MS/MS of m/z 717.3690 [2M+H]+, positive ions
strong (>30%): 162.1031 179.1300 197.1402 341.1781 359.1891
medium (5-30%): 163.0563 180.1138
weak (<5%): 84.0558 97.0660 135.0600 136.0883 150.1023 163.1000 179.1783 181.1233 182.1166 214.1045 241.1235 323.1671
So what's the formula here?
C19H23FN4O2
Annotated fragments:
197.1402 C9H17N4O+, 162.1031 C9H12N3+, 135.0600 C9H8F+
Q: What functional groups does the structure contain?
amide, alcohol, benzene ring, aryl fluoride
Connectivity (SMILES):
Cn1cnnc1C1CC(O)C(CNC(=O)CC=Cc2cccc(F)c2)C1
Instrument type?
Bruker timsTOF Pro 2
Collision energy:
60 eV
CCS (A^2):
246.0
